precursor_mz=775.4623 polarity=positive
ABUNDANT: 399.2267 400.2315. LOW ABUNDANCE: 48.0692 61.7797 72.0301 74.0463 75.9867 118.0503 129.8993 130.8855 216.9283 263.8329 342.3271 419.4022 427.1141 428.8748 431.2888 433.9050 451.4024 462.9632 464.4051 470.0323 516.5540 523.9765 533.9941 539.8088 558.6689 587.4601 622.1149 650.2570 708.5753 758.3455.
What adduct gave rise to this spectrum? [2M+Na]+
What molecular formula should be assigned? C21H32N2O4
Structure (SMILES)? COc1ccccc1COC1CCN(C(=O)COC2CCN(C)CC2)CC1
Proper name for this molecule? 1-{4-[(2-methoxyphenyl)methoxy]piperidin-1-yl}-2-[(1-methylpiperidin-4-yl)oxy]ethan-1-one
Instrument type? Bruker timsTOF Pro 2
Energy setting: 40 eV
CCS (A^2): 284.7
